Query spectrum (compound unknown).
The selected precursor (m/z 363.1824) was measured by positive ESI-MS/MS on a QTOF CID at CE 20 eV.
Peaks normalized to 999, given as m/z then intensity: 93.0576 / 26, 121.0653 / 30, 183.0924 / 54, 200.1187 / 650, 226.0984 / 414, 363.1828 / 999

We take [M+H]+, so the intact neutral weighs 363.1824 - 1.0073 = 362.1751 Da.
Taking C21H22N4O2 from the 66 candidates at 10 ppm (+2.3 ppm error, RDBE 13).
Proposed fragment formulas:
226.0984 C13H12N3O+, loss of C8H11NO
200.1187 C12H14N3+, loss of C9H9NO2
183.0924 C12H11N2+, loss of C9H12N2O2
121.0653 C8H9O+, loss of C13H14N4O
Substructures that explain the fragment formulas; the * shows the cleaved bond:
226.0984 *C(=O)Nc1c2c(nn1-c1ccccc1)CCC2
200.1187 *Nc1c2c(nn1-c1ccccc1)CCC2
183.0924 *c1c2c(nn1-c1ccccc1)CCC2
121.0653 *Cc1ccccc1OC
Structure: COc1ccccc1CNC(=O)Nc1c2c(nn1-c1ccccc1)CCC2 (C21H22N4O2).
